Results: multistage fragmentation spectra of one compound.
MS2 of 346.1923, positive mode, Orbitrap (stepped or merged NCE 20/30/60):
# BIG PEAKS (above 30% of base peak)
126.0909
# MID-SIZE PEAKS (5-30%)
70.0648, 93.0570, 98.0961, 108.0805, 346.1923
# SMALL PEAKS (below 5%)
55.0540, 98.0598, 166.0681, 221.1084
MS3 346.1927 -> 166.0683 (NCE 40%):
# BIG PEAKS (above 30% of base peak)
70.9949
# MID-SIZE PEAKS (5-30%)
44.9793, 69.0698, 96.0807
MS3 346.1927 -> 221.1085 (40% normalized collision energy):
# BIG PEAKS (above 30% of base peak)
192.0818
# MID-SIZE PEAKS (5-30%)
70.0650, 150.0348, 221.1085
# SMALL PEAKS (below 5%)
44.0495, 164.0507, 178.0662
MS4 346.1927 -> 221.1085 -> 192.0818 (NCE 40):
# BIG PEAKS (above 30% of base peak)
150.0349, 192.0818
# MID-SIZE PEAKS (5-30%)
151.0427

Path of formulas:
C19H25FN3O2+ -(C7H11NO)-> C12H14FN2O+ -(CH3N)-> C11H11FNO+
Q: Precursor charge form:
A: [M+H]+
Q: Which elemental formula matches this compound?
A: C19H24FN3O2
Q: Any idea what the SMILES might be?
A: CN1CCC(C(=O)N2CCCC(c3nc4ccc(F)cc4o3)C2)CC1
